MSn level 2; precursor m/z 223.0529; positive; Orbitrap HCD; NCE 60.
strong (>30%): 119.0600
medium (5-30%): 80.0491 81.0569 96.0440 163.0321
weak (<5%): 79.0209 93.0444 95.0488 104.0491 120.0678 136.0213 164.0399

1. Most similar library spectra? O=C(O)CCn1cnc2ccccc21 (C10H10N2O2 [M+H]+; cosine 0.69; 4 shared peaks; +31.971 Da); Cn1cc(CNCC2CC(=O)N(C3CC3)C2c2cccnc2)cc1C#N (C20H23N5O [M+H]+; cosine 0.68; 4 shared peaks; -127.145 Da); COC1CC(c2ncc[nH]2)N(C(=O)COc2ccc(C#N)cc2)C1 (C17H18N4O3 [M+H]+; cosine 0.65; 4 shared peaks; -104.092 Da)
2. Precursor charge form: [M+H]+
3. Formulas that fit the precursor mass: C7H8F2N2O4 (+1.8 ppm), C5H10F4N2OS (+2.8 ppm), C10H10N2O2S (-3.0 ppm), C12H11ClO2 (+3.9 ppm), C8H4F2N6 (-4.2 ppm); 9 CHNOPSFCl formulas within 5 ppm
4. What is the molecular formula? C10H10N2O2S
5. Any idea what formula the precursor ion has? C10H11N2O2S+
6. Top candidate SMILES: Cc1cc(C)c2c(N)c(C(=O)O)sc2n1
